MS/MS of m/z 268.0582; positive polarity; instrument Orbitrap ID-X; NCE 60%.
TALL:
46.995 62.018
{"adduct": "[M+Na]+", "formula": "C13H11NO4"}
